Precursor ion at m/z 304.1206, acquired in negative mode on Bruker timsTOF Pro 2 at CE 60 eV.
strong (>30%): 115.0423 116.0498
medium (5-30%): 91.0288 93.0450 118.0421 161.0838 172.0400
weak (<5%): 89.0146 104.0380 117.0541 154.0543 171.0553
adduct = [M-H]-
formula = C17H15N5O
smiles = c1ccn2c(CN(C)C(=O)c3cc4ccccc4[nH]3)nnc2c1
